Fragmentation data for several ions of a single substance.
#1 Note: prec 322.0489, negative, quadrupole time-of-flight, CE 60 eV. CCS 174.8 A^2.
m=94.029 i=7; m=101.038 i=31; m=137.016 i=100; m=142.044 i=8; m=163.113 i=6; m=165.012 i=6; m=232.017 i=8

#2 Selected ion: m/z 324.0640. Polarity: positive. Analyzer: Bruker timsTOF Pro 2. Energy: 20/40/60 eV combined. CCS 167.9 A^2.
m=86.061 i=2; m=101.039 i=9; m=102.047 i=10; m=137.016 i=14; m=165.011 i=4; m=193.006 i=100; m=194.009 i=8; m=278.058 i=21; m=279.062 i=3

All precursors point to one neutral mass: 323.0562 from 322.0489 as [M-H]-; 323.0567 from 324.0640 as [M+H]+.
{"formula": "C15H14ClNO5", "fragments": "from the [M-H]- precursor, 232.017 C12H7ClNO2-, 165.012 C9H6ClO-, 137.016 C8H6Cl-, 101.038 C8H5-, 94.029 C5H4NO-", "smiles": "Cc1c(C(=O)N2CCOCC2C(=O)O)oc2c(Cl)cccc12"}
